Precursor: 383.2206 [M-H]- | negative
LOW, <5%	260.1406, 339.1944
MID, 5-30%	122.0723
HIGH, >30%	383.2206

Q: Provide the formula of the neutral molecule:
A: C20H28N6O2
Q: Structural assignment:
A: CC1Cc2c(C(=O)N3CCC(n4nnc5c4CCCC5)CC3)n[nH]c2C(C)O1
Q: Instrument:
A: Orbitrap ID-X
Q: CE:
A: NCE 20%
